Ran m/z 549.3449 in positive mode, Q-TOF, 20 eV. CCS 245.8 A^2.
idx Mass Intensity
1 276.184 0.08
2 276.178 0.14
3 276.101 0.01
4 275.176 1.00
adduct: [2M+H]+
formula: C16H22N2O2
fragments: 275.176 C16H23N2O2+
